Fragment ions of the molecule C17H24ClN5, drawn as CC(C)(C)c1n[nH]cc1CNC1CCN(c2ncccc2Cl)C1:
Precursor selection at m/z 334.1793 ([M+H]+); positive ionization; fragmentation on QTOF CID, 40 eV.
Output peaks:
m/z: 83.061; Int: 8 (C4H7N2+) / m/z: 95.061; Int: 23 (C5H7N2+) / m/z: 109.076; Int: 3 (C6H9N2+) / m/z: 122.084; Int: 43 (C7H10N2+) / m/z: 137.108; Int: 100 (C8H13N2+) / m/z: 141.022; Int: 11 (C6H6ClN2+) / m/z: 153.021; Int: 6 (C7H6ClN2+) / m/z: 170.048; Int: 6 (C7H9ClN3+) / m/z: 181.053; Int: 53 (C9H10ClN2+) / m/z: 198.080; Int: 34 (C9H13ClN3+) / m/z: 199.078; Int: 3
